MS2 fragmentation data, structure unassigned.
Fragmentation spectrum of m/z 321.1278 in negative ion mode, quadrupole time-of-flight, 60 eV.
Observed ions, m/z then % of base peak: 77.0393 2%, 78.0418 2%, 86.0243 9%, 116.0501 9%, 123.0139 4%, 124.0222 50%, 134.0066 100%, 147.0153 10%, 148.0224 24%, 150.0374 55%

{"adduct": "[M-H]-", "formula": "C16H22N2O3S", "groups": "carboxylic acid; amide; tertiary amine; thioether; benzene ring", "smiles": "CCC(C)N(CC(=O)O)CC(=O)N1CCSc2ccccc21"}
